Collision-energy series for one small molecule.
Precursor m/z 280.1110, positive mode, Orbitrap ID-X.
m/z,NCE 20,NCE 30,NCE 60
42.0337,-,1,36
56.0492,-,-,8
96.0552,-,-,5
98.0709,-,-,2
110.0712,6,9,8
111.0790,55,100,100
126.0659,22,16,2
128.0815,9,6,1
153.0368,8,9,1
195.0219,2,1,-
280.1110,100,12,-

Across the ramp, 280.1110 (C13H18N3O2S+) is the base peak at the low end and 111.0790 (C5H9N3+) at the high end.
Note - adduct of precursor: [M+H]+
What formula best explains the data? C13H17N3O2S
Resolved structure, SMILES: Cc1ccc(S(=O)(=O)Cc2nnc(C)n2C)cc1C
